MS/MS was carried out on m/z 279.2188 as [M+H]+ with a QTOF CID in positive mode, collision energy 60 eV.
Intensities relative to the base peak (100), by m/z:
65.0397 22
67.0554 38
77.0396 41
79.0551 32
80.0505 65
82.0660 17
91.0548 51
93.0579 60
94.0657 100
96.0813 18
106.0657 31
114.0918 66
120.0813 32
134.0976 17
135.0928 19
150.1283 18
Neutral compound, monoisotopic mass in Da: 278.2107. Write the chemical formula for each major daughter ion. 114.0918 C6H12NO+, 94.0657 C6H8N+, 80.0505 C5H6N+. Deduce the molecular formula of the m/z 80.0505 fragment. C5H6N+. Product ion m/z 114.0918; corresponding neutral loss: C9H15N3. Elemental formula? C15H26N4O. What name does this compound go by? 1-{[1-(3,3-dimethylcyclopentyl)-1H-1,2,3-triazol-4-yl]methyl}piperidin-4-ol. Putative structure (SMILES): CC1(C)CCC(n2cc(CN3CCC(O)CC3)nn2)C1.
